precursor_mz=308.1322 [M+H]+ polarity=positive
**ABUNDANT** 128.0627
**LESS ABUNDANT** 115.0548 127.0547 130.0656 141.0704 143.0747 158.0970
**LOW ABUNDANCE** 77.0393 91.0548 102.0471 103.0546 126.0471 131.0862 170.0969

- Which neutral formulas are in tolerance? C16H21NO3S (+2.3 ppm), C14H23F2NS2 (+3.0 ppm), C12H21NO8 (-5.8 ppm); 30 CHNOPSFCl formulas within 10 ppm
- Best-fit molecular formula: C16H21NO3S
- Which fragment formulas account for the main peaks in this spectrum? 158.0970 C11H12N+, 141.0704 C11H9+, 130.0656 C9H8N+, 128.0627 C10H8+, 127.0547 C10H7+, 115.0548 C9H7+, 91.0548 C7H7+
- Best-matching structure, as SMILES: CC(C)(C(=O)N1Cc2ccccc2C2(CC2)C1)S(C)(=O)=O
- What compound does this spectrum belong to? 1-{2',3'-dihydro-1'H-spiro[cyclopropane-1,4'-isoquinolin]-2'-yl}-2-methanesulfonyl-2-methylpropan-1-one
- Which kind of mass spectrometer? Bruker timsTOF Pro 2
- Energy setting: 60 eV
- CCS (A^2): 167.9
